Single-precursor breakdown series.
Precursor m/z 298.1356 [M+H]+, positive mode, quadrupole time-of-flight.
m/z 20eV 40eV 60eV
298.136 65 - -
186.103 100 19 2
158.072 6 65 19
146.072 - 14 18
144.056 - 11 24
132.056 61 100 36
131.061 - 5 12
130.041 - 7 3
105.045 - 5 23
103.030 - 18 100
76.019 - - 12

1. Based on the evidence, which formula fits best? C17H16FN3O
2. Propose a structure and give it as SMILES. N#Cc1ccc(N2CCC(Oc3ccc(F)cc3)CC2)nc1
